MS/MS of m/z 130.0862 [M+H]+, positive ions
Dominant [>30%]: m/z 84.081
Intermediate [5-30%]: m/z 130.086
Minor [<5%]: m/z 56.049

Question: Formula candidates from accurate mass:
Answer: C6H11NO2 (-0.4 ppm)
Question: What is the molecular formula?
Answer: C6H11NO2
Question: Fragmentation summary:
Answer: 84.081 C5H10N+
Question: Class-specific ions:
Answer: 84.081 = tetrahydropyridinium (piperidine type)
Question: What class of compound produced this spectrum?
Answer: Organic acids and derivatives > Carboxylic acids and derivatives > Amino acids, peptides, and analogues
Question: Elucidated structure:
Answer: O=C(O)C1CCCCN1
Question: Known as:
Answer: L-pipecolate
Question: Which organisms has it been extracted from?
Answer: Phaseolus vulgaris, Lunaria annua and others
Question: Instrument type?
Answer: Orbitrap ID-X
Question: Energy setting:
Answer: NCE 30
